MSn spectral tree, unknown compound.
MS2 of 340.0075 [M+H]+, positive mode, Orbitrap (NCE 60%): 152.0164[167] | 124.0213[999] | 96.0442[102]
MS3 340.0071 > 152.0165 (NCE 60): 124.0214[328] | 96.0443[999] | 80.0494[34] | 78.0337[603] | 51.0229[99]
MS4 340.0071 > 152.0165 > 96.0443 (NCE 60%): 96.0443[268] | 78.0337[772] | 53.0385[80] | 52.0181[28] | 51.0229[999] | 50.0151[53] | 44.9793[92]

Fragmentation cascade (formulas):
C14H12Cl2N3OS+ -(C7H6Cl2N2)-> C7H6NOS+ -(C2S)-> C5H6NO+
{"formula": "C14H11Cl2N3OS", "smiles": "O=C(CSc1ccccn1)NN=Cc1ccc(Cl)c(Cl)c1"}
